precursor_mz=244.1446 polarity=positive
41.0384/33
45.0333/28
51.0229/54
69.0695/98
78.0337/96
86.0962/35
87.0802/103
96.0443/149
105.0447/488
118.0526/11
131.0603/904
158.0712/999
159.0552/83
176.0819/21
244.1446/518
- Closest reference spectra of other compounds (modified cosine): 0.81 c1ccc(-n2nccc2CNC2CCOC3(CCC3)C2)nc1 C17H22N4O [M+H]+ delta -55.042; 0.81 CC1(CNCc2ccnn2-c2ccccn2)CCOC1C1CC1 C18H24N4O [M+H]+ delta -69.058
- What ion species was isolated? [M+H-H2O]+
- Neutral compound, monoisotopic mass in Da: 261.1477
- Which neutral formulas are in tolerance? C14H19N3O2 (+0.6 ppm), C11H20FN3O3 (-3.8 ppm), C9H20ClN7 (+3.9 ppm); 4 CHNOPSFCl formulas within 5 ppm
- Molecular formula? C14H19N3O2
- Exercise: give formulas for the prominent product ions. 159.0552 C9H7N2O+; 158.0712 C9H8N3+; 131.0603 C8H7N2+; 96.0443 C5H6NO+; 87.0802 C5H11O+; 78.0337 C5H4N+; 69.0695 C5H9+; 51.0229 C4H3+
- m/z 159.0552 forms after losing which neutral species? C5H11N
- How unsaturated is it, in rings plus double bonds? 7
- Structure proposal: c1cccc2nc(CC(=O)NC(C)(C)C(C)O)cn12
- Which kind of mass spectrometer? Orbitrap ID-X, MSn scans merged into one pseudo-MS2
- Energy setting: merged NCE 20/30/40/60
